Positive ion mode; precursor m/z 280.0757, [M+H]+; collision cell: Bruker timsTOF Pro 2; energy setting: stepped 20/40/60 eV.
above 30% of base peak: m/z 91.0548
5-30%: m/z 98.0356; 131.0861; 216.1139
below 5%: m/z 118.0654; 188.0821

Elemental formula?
C12H13N3O3S
What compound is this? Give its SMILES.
C=CCn1c(S(=O)(=O)Cc2ccccc2)n[nH]c1=O
Common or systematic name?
3-phenylmethanesulfonyl-4-(prop-2-en-1-yl)-4,5-dihydro-1H-1,2,4-triazol-5-one
